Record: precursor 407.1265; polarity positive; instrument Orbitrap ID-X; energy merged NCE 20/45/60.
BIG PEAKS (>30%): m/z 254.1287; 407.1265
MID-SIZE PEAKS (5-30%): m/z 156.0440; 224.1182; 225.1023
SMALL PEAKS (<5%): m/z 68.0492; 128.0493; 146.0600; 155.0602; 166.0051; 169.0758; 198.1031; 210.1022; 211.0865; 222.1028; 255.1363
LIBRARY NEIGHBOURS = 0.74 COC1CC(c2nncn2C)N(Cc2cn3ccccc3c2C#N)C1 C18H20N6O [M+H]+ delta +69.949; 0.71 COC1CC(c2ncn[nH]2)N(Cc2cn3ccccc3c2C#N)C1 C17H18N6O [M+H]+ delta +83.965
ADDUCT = [M+H]+
NEUTRAL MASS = 406.1197
FORMULA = C22H19ClN4O2
FRAGMENTS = 254.1287 C15H16N3O+, 225.1023 C14H13N2O+, 156.0440 C10H6NO+
RDBE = 15
SMILES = CN(C(=O)c1ccc2ncccc2c1)C1CN(Cc2noc3ccc(Cl)cc23)C1
